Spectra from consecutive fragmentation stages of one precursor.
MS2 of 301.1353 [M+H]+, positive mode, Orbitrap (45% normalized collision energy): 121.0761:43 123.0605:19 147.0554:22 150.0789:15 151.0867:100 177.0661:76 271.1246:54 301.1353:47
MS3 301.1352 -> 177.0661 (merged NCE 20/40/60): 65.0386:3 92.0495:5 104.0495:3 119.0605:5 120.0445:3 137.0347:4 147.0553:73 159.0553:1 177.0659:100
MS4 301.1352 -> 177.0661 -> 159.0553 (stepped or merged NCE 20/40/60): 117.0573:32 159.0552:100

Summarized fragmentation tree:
C17H18FN2O2+ -(C8H9F)-> C9H9N2O2+ -(H2O)-> C9H7N2O+
FORMULA	C17H17FN2O2
SMILES	CC(C(=O)Nc1cnc2c(c1)COCC2)c1cccc(F)c1
